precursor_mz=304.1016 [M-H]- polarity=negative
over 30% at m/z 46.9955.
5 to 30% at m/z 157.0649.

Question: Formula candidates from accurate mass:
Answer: C6H15ClF3N9 (-0.7 ppm), C16H19NO3S (+1.0 ppm), C9H13F6N5 (+4.5 ppm), C13H17F2NO5 (+4.6 ppm); 17 CHNOPSFCl formulas within 5 ppm
Question: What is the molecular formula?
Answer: C16H19NO3S
Question: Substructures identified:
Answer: carboxylic acid, secondary amine, thioether, benzene ring, furan
Question: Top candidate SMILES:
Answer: C(CSC)C(NCc1ccc(-c2ccccc2)o1)C(=O)O
Question: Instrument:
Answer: Orbitrap ID-X
Question: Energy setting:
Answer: NCE 60%
